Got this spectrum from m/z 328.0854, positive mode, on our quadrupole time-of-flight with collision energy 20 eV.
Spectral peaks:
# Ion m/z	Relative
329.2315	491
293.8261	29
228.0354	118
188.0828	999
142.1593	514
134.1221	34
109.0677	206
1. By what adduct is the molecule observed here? [M+H]+
2. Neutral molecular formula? C14H17NO6S
3. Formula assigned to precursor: C14H18NO6S+
4. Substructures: carboxylic acid; sulfonamide; furan
5. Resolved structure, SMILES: Cc1oc(C)c(S(=O)(=O)NC(C)Cc2ccco2)c1C(=O)O
